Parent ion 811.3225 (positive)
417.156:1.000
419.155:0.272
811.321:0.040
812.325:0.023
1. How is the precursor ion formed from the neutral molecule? [2M+Na]+
2. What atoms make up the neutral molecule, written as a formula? C20H27ClN2O4
3. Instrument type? Bruker timsTOF Pro 2
4. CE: 20 eV
5. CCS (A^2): 277.9
